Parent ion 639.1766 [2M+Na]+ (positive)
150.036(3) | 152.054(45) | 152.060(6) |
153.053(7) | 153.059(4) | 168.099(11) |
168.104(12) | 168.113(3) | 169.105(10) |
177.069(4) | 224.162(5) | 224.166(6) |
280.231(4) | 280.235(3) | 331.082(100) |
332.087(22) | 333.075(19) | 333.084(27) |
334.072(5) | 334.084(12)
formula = C15H17ClN2O3
smiles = Cc1cc(C(=O)NCCN2C(=O)CCCC2=O)ccc1Cl
instrument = Bruker timsTOF Pro 2
collision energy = 60 eV
ccs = 251.2
